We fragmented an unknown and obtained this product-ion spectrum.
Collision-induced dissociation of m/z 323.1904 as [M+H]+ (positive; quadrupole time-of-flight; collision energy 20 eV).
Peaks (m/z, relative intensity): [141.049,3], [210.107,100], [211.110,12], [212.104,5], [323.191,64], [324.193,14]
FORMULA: C16H26N4OS
SMILES: Cc1csc(N2CCN(C(C)C(=O)N3CCCCC3)CC2)n1
